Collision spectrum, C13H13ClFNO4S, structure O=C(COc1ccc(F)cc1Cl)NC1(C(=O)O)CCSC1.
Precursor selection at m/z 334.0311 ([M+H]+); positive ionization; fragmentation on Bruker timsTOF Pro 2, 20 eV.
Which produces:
- w <5%: 334.0313 [C13H14ClFNO4S+], 143.0407, 131.0162 [C5H7O2S+]
- m 5-30%: 159.0012 [C7H5ClFO+], 114.0374 [C5H8NS+], 102.0376 [C4H8NS+]
- s >30%: 288.0262 [C12H12ClFNO2S+]
